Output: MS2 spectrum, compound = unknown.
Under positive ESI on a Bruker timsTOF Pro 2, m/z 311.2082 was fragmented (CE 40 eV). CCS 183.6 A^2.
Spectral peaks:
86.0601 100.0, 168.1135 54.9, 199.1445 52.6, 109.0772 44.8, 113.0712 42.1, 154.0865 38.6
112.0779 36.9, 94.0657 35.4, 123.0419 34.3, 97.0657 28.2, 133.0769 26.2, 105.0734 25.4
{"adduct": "[M+H]+", "formula": "C15H26N4O3", "smiles": "CC(C)c1noc(C(NC(=O)CN(C)C)C2CCOCC2)n1", "name": "2-(dimethylamino)-N-[(oxan-4-yl)[3-(propan-2-yl)-1,2,4-oxadiazol-5-yl]methyl]acetamide"}
